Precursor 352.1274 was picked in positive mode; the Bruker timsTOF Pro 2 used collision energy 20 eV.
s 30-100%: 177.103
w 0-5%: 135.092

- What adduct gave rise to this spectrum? [M+H]+
- Formulas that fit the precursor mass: C17H16F3N3O2 (+1.9 ppm), C13H22ClF4NO3 (-6.6 ppm), C12H25ClF2NO4P (+6.7 ppm); 78 CHNOPSFCl formulas within 10 ppm
- Empirical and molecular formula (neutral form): C17H16F3N3O2
- Please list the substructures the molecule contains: amide, aniline nitrogen, benzene ring, aryl fluoride
- Structure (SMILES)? CC(=O)Nc1cccc(NC(C)C(=O)Nc2ccc(F)c(F)c2F)c1
- Library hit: 2-[(3-acetamidophenyl)amino]-N-(2,3,4-trifluorophenyl)propanamide
